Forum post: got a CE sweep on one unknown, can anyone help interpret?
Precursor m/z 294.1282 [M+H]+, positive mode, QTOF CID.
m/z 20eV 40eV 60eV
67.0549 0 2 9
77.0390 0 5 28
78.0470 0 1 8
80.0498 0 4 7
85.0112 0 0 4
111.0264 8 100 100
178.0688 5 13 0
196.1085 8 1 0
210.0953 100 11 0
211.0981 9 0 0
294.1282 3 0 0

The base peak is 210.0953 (C11H16NOS+) when the collision energy is low and 111.0264 (C6H7S+) when it is high.
{"formula": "C14H19N3O2S", "name": "5-[(2R,4R)-4-methoxy-1-[2-(thiophen-2-yl)ethyl]pyrrolidin-2-yl]-3-methyl-1,2,4-oxadiazole", "smiles": "COC1CC(c2nc(C)no2)N(CCc2cccs2)C1"}
